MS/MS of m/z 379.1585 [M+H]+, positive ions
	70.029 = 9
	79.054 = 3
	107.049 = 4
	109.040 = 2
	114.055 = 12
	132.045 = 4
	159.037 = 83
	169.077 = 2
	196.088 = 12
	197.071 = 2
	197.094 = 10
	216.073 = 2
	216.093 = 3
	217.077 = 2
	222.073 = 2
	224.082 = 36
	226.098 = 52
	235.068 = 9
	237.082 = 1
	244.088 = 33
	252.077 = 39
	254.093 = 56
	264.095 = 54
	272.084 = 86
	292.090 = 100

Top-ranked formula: C18H20F2N4O3
Major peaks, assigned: 292.090 C14H12F2N3O2+; 272.084 C14H11FN3O2+; 159.037 C6H5F2N2O+
SMILES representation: Cc1ccc(NC(=O)c2cnn(C)c2C(F)F)cc1C(=O)N1CCOCC1
Which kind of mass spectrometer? Bruker timsTOF Pro 2
CE: 40 eV
Collision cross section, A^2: 192.6
